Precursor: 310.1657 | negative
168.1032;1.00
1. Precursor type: [M-H]-
2. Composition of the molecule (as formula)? C16H25NO5
3. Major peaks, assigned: 168.1032 C9H14NO2-
4. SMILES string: O=C(O)C1CC2CCCCC2N1C(=O)COCC1CCCO1
5. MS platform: Bruker timsTOF Pro 2
6. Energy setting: 60 eV
7. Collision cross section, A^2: 254.5
